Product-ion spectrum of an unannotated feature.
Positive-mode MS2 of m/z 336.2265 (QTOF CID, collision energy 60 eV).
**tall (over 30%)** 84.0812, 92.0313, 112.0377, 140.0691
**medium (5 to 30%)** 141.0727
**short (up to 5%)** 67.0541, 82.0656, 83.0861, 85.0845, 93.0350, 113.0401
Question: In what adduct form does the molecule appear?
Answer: [M+H]+
Question: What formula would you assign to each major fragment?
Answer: 140.0691 C5H9F3N+; 112.0377 C3H5F3N+; 92.0313 C3H4F2N+; 84.0812 C5H10N+
Question: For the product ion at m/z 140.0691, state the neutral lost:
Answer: C11H20N2O
Question: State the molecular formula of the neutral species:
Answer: C16H28F3N3O
Question: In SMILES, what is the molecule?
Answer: CCN(CC1CCN(C(=O)NC2CCCCC2)C1)CC(F)(F)F
Question: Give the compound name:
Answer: N-cyclohexyl-3-{[ethyl(2,2,2-trifluoroethyl)amino]methyl}pyrrolidine-1-carboxamide
